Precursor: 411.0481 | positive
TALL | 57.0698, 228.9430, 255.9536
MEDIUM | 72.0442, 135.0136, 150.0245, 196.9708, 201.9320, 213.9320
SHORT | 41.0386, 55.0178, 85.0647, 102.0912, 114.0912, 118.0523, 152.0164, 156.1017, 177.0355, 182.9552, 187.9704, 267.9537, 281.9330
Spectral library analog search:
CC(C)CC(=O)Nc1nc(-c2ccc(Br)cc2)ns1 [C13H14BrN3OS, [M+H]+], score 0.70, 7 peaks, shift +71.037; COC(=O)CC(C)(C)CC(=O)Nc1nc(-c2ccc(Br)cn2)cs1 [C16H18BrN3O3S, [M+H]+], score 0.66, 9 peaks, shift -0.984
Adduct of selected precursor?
[M+H]+
Write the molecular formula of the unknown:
C16H19BrN4O2S
Structure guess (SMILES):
CC(C)(C)C(=O)NCCC(=O)Nc1nc(-c2ccc(Br)cn2)cs1
Instrument:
Orbitrap ID-X
Collision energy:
60% (normalized)
